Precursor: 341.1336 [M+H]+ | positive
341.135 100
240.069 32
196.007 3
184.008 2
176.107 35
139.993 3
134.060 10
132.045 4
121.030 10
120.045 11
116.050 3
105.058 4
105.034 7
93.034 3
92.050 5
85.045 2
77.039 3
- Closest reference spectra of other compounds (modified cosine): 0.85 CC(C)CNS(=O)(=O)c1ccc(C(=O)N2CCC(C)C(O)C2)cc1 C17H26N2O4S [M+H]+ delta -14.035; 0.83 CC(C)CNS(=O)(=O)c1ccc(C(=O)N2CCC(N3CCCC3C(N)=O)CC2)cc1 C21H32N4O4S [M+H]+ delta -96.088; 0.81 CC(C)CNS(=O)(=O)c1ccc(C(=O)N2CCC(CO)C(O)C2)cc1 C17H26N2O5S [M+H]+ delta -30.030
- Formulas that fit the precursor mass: C16H18F6O (+0.4 ppm), C16H21FN2O3S (+1.9 ppm), C10H21ClF4N4O2 (-7.6 ppm), C13H17FN6O4 (-9.4 ppm); 70 CHNOPSFCl formulas within 10 ppm
- Which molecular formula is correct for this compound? C16H21FN2O3S
- Functional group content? amide; sulfonamide; benzene ring
- Structure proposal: CC(C)CNS(=O)(=O)c1ccc(C(=O)N2CCC=C(F)C2)cc1
- Exam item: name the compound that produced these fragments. 4-(5-fluoro-1,2,3,6-tetrahydropyridine-1-carbonyl)-N-(2-methylpropyl)benzene-1-sulfonamide
- Instrument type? Bruker timsTOF Pro 2
- Which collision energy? stepped 20/40/60 eV
- CCS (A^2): 187.8
